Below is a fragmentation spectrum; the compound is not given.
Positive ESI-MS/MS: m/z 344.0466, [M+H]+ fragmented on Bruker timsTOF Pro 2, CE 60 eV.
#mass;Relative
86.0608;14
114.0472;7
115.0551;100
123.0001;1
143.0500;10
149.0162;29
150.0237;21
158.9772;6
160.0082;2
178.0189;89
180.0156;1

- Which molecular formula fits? C15H15Cl2NO4
- Does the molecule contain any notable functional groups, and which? carboxylic acid, amide, benzene ring, morpholine, aryl chloride
- What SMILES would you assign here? O=C(O)C1COCCN1C(=O)C1CC1c1ccc(Cl)c(Cl)c1
